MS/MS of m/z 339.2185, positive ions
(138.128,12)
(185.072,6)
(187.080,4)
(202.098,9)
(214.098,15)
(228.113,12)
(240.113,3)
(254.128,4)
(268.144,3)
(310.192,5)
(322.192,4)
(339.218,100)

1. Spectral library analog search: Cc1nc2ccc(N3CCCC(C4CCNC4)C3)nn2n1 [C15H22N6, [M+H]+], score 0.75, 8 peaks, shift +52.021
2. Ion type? [M+H]+
3. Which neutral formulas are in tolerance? C12H28ClFN8 (+0.8 ppm), C20H26N4O (+1.7 ppm), C14H31ClN4O3 (+8.1 ppm), C13H31N4O4P (+8.7 ppm); 25 CHNOPSFCl formulas within 10 ppm
4. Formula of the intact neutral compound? C20H26N4O
5. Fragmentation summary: 322.192 C20H24N3O+; 310.192 C19H24N3O+; 254.128 C15H16N3O+; 228.113 C13H14N3O+; 214.098 C12H12N3O+; 202.098 C11H12N3O+; 185.072 C11H9N2O+; 138.128 C9H16N+
6. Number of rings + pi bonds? 10
7. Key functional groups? methoxy, secondary amine, benzene ring, piperidine, pyrrolidine, pyrimidine
8. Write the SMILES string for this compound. c1cc(-c2ccc(OC)cc2)nc(N2CCCC(C3CCNC3)C2)n1
9. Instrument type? Bruker timsTOF Pro 2
10. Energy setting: stepped 20/40/60 eV
11. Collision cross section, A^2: 181.4
